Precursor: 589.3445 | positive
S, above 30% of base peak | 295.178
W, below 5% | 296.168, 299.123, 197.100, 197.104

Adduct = [2M+H]+
Formula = C14H22N4O3
Precursor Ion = C28H45N8O6+
Name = (3R,4S)-3-(4-methylpentanamido)-4-(1H-1,2,3-triazol-1-yl)cyclopentane-1-carboxylic acid
Smiles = CC(C)CCC(=O)NC1CC(C(=O)O)CC1n1ccnn1
Instrument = Bruker timsTOF Pro 2
Collision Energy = 20 eV
Ccs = 239.4
